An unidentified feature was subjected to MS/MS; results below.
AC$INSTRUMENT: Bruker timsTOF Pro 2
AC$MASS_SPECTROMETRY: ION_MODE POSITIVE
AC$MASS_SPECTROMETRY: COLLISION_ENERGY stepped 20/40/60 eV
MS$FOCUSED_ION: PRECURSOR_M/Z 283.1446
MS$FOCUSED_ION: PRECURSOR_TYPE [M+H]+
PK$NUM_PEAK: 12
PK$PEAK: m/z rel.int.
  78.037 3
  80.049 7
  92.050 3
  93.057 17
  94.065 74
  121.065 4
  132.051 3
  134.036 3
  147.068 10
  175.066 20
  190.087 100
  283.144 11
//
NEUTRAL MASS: 282.1368
PRECURSOR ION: C17H19N2O2+
FRAGMENTS: 190.087 C11H12NO2+, 147.068 C9H9NO+, 94.065 C6H8N+, 93.057 C6H7N+, 80.049 C5H6N+
FORMULA: C17H18N2O2
RDBE: 10
GROUPS: methoxy, secondary amine, benzene ring, pyridine, furan
SMILES: COc1cccc2cc(C(C)NCc3cccnc3)oc12
